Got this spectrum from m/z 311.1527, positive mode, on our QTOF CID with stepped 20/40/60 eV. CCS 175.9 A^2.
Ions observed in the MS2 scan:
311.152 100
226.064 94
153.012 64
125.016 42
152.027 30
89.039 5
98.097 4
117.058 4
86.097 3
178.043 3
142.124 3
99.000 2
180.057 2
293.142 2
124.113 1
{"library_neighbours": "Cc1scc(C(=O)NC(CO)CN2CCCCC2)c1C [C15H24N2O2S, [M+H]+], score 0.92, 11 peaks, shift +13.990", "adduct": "[M+H]+", "candidate_formulas": "C13H26O6S (+1.3 ppm), C16H23ClN2O2 (+2.0 ppm), C11H24Cl2N6 (+4.8 ppm), C14H27FO2S2 (+5.7 ppm); 33 CHNOPSFCl formulas within 10 ppm", "formula": "C16H23ClN2O2", "precursor_ion": "C16H24ClN2O2+", "diagnostic_ions": "125.016 = chlorobenzyl", "groups": "amide; alcohol; tertiary amine; benzene ring; piperidine; aryl chloride", "smiles": "C1CCCN(CC(CO)NC(=O)c2ccc(Cl)cc2C)C1"}
